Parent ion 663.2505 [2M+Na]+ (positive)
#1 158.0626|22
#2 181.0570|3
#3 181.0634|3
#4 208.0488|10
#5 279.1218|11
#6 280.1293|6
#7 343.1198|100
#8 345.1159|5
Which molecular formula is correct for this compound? C15H20N4O2S. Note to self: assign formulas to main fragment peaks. 343.1198 C15H20N4NaO2S+; 279.1218 C14H16N4NaO+; 208.0488 C10H7N3NaO+. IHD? 8. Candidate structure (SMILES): CC(CS(C)=O)N(C)C(=O)Nc1ccn(-c2ccccc2)n1. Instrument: Bruker timsTOF Pro 2. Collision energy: 40 eV. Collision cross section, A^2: 246.9.
